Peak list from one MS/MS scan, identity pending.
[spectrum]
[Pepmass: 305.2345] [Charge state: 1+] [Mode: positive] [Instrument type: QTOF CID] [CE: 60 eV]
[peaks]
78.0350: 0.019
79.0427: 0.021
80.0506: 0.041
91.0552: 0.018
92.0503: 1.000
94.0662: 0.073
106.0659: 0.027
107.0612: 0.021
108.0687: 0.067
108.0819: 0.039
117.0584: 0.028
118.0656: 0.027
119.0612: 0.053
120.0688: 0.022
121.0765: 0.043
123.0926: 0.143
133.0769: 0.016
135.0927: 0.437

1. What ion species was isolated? [M+H]+
2. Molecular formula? C17H28N4O
3. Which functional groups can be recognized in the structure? urea, pyridine
4. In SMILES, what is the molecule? CC(C)N(CC1CCC1)C(=O)NCc1cccnc1N(C)C
5. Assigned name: 3-(cyclobutylmethyl)-1-{[2-(dimethylamino)pyridin-3-yl]methyl}-3-(propan-2-yl)urea
